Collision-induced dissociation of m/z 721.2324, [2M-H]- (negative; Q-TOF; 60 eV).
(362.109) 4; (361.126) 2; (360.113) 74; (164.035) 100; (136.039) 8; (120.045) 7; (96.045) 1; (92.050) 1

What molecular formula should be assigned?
C18H20ClN3O3
Label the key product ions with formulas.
120.045 C7H6NO-
Structure, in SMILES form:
Cc1cc(O)cc(=O)n1CC(=O)N1CCN(c2cccc(Cl)c2)CC1
